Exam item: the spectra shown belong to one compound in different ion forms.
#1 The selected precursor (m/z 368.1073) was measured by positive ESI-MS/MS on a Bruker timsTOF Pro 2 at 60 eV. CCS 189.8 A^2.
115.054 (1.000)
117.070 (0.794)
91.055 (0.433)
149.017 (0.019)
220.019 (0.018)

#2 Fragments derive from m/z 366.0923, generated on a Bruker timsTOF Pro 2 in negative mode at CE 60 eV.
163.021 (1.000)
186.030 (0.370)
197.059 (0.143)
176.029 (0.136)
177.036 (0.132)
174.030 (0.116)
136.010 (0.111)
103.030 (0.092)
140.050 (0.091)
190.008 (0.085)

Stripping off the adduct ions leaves 367.1000 from 368.1073 as [M+H]+, 367.0996 from 366.0923 as [M-H]-.
Formula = C19H17N3O3S
Fragments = from the [M+H]+ precursor, 117.070 C9H9+; 115.054 C9H7+; 91.055 C7H7+
Smiles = c1(C(=O)OC)cc(C)nc2nc(SCC=Cc3ccccc3)[nH]c(=O)c12
